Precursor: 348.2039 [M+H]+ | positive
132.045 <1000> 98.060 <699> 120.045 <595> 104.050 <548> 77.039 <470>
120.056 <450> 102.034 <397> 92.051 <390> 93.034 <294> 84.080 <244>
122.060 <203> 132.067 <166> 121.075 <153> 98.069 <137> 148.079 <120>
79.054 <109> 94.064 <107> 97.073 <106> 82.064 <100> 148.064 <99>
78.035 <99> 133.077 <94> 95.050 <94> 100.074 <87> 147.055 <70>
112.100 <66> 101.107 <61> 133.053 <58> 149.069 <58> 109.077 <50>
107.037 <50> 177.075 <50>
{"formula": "C17H25N5O3", "fragments": "120.056 C6H6N3+, 98.060 C5H8NO+, 94.064 C6H8N+, 93.034 C6H5O+, 92.051 C6H6N+, 84.080 C5H10N+, 82.064 C5H8N+, 77.039 C6H5+", "groups": "amide; carbamate; benzene ring", "smiles": "CC(C)(CNC(=O)OC(C)(C)C)NC(=O)Cn1nnc2ccccc21", "instrument": "Bruker timsTOF Pro 2", "collision_energy": "60 eV"}
